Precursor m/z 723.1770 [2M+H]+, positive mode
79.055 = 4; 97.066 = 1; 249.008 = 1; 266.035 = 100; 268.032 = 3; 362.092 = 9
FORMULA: C15H15N5O4S
FRAGMENTS: 79.055 C6H7+
RDBE: 11
SMILES: O=C(NC1C=CC(CO)C1)c1ccc2c(c1)S(=O)(=O)Nc1ncnn1-2
INSTRUMENT: Bruker timsTOF Pro 2
COLLISION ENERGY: 40 eV
CCS: 252.7
